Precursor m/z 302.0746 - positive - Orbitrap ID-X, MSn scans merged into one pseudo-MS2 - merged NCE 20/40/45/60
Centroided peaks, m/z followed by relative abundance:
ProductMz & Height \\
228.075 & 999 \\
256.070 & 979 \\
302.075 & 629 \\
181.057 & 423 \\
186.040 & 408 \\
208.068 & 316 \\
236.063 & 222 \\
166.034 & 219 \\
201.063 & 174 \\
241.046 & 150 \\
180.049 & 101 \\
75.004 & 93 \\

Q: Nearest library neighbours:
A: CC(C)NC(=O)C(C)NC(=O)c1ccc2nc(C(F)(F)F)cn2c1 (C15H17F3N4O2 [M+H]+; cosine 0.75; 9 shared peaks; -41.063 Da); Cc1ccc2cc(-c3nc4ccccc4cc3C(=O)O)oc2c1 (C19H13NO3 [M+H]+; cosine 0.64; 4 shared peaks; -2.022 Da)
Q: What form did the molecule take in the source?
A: [M+H]+
Q: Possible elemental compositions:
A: C12H10F3N3O3 (-0.3 ppm), C10H7N9O3 (+0.5 ppm), C11H21Cl2NO2S (+1.1 ppm), C8H9F2N9S (+1.2 ppm), C8H20N3O3PS2 (-3.5 ppm); 26 CHNOPSFCl formulas within 5 ppm
Q: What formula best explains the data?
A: C12H10F3N3O3
Q: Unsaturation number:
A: 8
Q: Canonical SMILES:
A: CC(NC(=O)c1ccn2cc(C(F)(F)F)nc2c1)C(=O)O
